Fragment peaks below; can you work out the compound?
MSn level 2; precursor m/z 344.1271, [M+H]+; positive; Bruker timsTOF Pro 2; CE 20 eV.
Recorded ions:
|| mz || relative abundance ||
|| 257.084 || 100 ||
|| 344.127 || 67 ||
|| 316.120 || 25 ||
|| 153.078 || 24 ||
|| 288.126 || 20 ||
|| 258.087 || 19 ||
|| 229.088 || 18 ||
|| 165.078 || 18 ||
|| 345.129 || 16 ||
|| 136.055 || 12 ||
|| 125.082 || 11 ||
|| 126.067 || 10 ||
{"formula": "C15H14FN7O2", "smiles": "CNC(=O)Cn1cc(NC(=O)c2cn(-c3ccc(F)cc3)nn2)cn1"}
